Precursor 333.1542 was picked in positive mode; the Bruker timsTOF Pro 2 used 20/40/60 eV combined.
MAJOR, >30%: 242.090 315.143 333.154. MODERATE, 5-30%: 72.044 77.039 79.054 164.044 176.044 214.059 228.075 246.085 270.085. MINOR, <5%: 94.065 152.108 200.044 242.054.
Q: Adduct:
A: [M+H]+
Q: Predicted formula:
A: C14H19F3N4O2
Q: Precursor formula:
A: C14H20F3N4O2+
Q: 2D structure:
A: CN(C)C(=O)CC1(O)CCCN(c2ccc(C(F)(F)F)nn2)C1
